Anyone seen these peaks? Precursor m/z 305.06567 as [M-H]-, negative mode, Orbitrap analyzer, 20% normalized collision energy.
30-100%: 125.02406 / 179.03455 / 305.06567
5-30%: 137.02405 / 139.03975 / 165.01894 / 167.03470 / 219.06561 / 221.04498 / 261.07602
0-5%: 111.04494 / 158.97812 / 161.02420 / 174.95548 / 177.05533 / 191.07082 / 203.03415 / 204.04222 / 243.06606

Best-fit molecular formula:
C15H14O7
NP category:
Shikimates and Phenylpropanoids; Flavonoids; Flavan-3-ols
Q: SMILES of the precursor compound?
Oc1cc(O)c2c(c1)OC(c1cc(O)c(O)c(O)c1)C(O)C2
Name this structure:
(-)-Epigallocatechin
Taxa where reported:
Camellia sinensis, Vitis vinifera and 151 more
